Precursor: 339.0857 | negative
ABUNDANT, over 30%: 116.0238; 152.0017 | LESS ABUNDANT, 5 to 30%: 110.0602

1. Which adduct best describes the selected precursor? [M+HCOO]-
2. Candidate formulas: C13H15ClN4O2 (-2.9 ppm), C6H14F4N6OS (-3.7 ppm), C10H15FN2O7 (+4.0 ppm), C9H11ClN10 (+6.2 ppm); 48 CHNOPSFCl formulas within 10 ppm
3. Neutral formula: C13H15ClN4O2
4. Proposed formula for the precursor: C14H16ClN4O4-
5. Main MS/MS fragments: 152.0017 C6H3ClN3-, 116.0238 C6H2N3-, 110.0602 C6H8NO-
6. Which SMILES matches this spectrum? c1(N2CCC(C(O)C(N)=O)CC2)ncc(C#N)cc1Cl
7. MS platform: Bruker timsTOF Pro 2
8. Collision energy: 60 eV
9. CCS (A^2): 190.0
